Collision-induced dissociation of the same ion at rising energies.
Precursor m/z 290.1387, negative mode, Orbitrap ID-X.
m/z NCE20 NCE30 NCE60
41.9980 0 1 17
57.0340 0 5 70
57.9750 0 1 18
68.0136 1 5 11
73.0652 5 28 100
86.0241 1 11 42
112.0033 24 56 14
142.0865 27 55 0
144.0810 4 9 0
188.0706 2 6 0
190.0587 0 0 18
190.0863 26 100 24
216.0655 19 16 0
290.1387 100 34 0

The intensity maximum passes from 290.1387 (C16H20NO4-) at low energy to 73.0652 (C4H9O-) at high energy.
{"adduct": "[M-H]-", "fragments": "216.0655 C12H10NO3-, 190.0863 C11H12NO2-, 142.0865 C7H12NO2-, 112.0033 C4H2NO3-, 86.0241 C3H4NO2-, 73.0652 C4H9O-, 68.0136 C3H2NO-, 57.0340 C3H5O-", "formula": "C16H21NO4", "smiles": "CC(C)(C)OC(=O)N1CC(c2ccccc2)CC1C(=O)O"}
